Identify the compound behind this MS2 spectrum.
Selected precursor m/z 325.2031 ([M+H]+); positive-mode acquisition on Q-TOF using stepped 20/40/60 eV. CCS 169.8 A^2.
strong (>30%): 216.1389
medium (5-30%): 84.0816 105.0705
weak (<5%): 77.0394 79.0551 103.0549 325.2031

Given [M+H]+, one obtains M = 325.2031 - 1.0073 = 324.1958 Da.
Taking C19H24N4O from the 24 candidates at 10 ppm (+2.5 ppm error, RDBE 10).
Fragment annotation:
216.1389 C14H18NO+, loss of C5H7N3
105.0705 C8H9+, loss of C11H16N4O
84.0816 C5H10N+, loss of C14H15N3O
Possible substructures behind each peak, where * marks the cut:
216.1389 *CC1CCCN1C(=O)Cc1ccccc1C
105.0705 *Cc1ccccc1C
84.0816 *CC1CCCN1*
In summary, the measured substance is Cc1ccccc1CC(=O)N1CCCC1Cn1cc(C2CC2)nn1, of composition C19H24N4O.
